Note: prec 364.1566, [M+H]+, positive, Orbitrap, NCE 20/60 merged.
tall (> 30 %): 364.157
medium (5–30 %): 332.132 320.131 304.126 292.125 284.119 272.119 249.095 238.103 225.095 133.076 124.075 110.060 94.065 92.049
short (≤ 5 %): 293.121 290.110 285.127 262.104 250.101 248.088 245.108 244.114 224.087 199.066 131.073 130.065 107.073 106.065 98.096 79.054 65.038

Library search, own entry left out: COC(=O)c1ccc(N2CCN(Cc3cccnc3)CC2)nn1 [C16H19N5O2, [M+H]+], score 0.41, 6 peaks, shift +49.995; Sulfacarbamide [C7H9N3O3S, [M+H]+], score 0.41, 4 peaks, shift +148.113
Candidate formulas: C20H18FN5O (-0.6 ppm), C12H28ClFN3O4P (+0.9 ppm), C9H27Cl2N9S (+1.7 ppm); 37 CHNOPSFCl formulas within 5 ppm
Which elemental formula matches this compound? C20H18FN5O
Best-matching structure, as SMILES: Cc1cccc(-c2[nH]ncc2-c2ccc(F)c(-c3cnn(CCO)c3)c2)n1
